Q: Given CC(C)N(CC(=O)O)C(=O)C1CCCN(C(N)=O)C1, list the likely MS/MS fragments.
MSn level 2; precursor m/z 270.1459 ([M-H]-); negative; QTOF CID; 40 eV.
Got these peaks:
strong (>30%): 116.072 154.124
medium (5-30%): 98.098 112.077 183.150
weak (<5%): 83.052 96.047 141.103 209.130
CCS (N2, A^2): 162.4
